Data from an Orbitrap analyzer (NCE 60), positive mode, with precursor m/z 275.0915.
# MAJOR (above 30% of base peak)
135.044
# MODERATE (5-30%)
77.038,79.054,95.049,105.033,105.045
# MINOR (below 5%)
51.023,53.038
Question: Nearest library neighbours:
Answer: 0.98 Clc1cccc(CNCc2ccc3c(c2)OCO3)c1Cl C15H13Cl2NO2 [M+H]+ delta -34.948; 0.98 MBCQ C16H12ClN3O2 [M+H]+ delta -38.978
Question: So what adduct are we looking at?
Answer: [M+H]+
Question: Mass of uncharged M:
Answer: 274.0841
Question: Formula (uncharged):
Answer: C15H14O5
Question: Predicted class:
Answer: Phenylpropanoids and polyketides > Kavalactones
Question: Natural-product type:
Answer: Shikimates and Phenylpropanoids; Styrylpyrones; Kavalactones and derivatives
Question: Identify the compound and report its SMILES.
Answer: COc1cc(CCc2ccc3c(c2)OCO3)oc(=O)c1
Question: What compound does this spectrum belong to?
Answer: 6-[2-(1,3-benzodioxol-5-yl)ethyl]-4-methoxypyran-2-one
